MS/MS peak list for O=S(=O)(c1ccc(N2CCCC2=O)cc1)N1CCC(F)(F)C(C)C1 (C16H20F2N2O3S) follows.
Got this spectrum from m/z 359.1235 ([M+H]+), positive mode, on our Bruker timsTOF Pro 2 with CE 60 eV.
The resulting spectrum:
m/z       I(rel) %
===================
77.0389   11.8
91.0546   19.3
104.0499  68.2
105.0702  15.1
115.0546  27.9
117.0577  63.3
130.0652  14.3
131.0732  13.8
132.0447  47.6
132.0810  25.2
160.0760  100.0
176.0715  15.6
